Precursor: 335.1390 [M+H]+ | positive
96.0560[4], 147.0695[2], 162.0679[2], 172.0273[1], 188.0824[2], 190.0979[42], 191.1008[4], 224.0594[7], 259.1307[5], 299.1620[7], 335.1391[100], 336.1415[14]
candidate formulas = C10H16F2N8O3 (+1.1 ppm), C15H19ClN6O (+2.5 ppm), C14H19N6O2P (+3.0 ppm), C15H24FO5P (-8.4 ppm); 64 CHNOPSFCl formulas within 10 ppm
formula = C15H19ClN6O
groups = piperidine, aryl chloride
smiles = c1nnc(C2CCN(c3cnn(C)c(=O)c3Cl)CC2)n1C1CC1
instrument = Bruker timsTOF Pro 2
collision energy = stepped 20/40/60 eV
ccs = 176.3
